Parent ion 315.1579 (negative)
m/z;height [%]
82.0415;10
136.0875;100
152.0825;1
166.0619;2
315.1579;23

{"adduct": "[M-H]-", "candidate_formulas": "C15H20N6O2 (+1.3 ppm), C9H26Cl2N8 (-1.8 ppm), C14H25ClN4O2 (-4.5 ppm), C10H20F4N6O (+5.4 ppm), C10H26FN4O4P (-7.6 ppm); 31 CHNOPSFCl formulas within 10 ppm", "formula": "C15H20N6O2", "rdbe": "9", "groups": "urea, pyrrolidine, pyrazole", "smiles": "Cc1noc(C2CCN(C(=O)Nc3ccnn3C3CCC3)C2)n1", "instrument": "Bruker timsTOF Pro 2", "collision_energy": "20 eV", "ccs": "184.0"}
